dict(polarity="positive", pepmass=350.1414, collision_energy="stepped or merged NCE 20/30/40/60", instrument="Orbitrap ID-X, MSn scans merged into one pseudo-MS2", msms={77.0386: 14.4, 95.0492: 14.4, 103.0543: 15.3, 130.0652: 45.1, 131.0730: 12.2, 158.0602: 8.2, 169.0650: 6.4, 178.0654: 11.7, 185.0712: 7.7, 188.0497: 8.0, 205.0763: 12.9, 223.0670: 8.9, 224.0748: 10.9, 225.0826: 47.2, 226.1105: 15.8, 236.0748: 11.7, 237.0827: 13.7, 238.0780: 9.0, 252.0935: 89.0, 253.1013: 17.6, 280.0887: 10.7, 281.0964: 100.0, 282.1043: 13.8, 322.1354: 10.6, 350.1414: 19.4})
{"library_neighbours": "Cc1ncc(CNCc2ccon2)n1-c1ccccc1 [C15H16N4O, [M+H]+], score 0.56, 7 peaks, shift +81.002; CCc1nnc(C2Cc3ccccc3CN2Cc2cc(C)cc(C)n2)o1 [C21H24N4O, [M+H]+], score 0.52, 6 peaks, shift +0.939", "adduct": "[M+H]+", "formula": "C19H16FN5O", "diagnostic_ions": "77.0386 = phenyl", "smiles": "Cc1c(-c2ccc3c(c2)CN(C2CC2)C3=O)nnn1-c1cccnc1F", "name": "CFMTI"}
